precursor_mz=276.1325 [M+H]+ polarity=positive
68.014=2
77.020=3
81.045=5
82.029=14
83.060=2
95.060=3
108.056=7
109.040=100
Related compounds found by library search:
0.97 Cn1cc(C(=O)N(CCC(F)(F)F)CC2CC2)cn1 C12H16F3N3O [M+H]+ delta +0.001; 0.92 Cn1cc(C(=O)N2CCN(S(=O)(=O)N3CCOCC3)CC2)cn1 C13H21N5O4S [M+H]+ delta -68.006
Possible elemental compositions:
C12H16F3N3O (+2.5 ppm), C15H15F2N3 (+6.6 ppm), C7H19F2N5O2S (+9.0 ppm); 16 CHNOPSFCl formulas within 10 ppm
From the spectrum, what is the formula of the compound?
C12H16F3N3O
For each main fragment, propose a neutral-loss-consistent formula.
109.040 C5H5N2O+, 108.056 C5H6N3+, 81.045 C4H5N2+
What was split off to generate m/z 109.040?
C7H12F3N
Assigned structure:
Cn1cc(C(=O)N(CCC(F)(F)F)C2CCC2)cn1
Instrument:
Bruker timsTOF Pro 2
CE:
60 eV
Collision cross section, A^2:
154.9
